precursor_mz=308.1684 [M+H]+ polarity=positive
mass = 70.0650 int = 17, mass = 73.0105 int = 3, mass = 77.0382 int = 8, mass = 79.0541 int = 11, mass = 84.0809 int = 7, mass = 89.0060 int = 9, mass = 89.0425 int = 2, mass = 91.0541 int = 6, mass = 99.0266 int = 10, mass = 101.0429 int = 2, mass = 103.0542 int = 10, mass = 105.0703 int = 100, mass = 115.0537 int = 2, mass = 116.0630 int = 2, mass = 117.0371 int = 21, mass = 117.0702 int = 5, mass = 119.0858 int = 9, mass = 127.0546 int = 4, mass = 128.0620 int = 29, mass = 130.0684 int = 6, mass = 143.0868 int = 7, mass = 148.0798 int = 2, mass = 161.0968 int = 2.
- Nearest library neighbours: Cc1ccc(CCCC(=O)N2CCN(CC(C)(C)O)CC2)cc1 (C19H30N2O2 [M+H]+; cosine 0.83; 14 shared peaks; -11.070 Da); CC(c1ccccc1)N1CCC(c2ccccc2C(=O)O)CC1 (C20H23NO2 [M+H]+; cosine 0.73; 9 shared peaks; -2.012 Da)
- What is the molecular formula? C17H25NO2S
- What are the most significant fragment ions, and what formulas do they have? 128.0620 C10H8+, 117.0371 C5H9OS+, 105.0703 C8H9+
- Key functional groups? amide; benzene ring
- Best-matching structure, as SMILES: Cc1ccc(CCCC(=O)N(C)C2CCS(=O)CC2)cc1
- Instrument: Bruker timsTOF Pro 2
- Which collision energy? 60 eV
- CCS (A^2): 168.7
